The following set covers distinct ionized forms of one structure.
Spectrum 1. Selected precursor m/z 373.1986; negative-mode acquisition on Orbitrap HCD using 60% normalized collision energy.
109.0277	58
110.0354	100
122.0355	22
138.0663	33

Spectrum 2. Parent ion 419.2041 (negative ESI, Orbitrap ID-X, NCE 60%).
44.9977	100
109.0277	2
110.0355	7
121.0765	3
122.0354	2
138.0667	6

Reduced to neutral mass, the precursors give 374.2059 from 373.1986 as [M-H]-, 374.2059 from 419.2041 as [M+HCOO]-.
Formula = C18H26N6O3
Fragments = from the [M-H]- precursor, 122.0355 C5H4N3O-; 110.0354 C4H4N3O-
Smiles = CCOc1cc(NCC2CC(=O)N(CCOC)C2c2cnn(C)c2)ncn1
